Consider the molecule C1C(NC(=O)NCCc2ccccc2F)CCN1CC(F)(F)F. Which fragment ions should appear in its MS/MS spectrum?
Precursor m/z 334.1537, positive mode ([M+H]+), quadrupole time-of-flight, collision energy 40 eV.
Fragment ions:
major at m/z 152.0691.
moderate at m/z 110.0221,123.0614,169.0959.
minor at m/z 103.0549,112.0376,150.0537,167.0433,195.0753.
CCS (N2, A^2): 167.1
